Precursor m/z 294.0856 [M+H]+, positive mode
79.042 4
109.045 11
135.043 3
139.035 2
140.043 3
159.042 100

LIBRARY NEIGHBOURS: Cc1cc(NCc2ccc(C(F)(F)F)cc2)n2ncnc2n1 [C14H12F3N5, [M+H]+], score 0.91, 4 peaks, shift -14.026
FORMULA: C14H10F3N3O
FRAGMENTS: 159.042 C8H6F3+; 109.045 C7H6F+
GROUPS: benzene ring, pyridine, trifluoromethyl
SMILES: FC(F)(F)c1cccc(COc2nnc3ccccn23)c1
NAME: 3-{[3-(trifluoromethyl)phenyl]methoxy}-[1,2,4]triazolo[4,3-a]pyridine
INSTRUMENT: Bruker timsTOF Pro 2
COLLISION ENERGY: 40 eV
CCS: 162.9
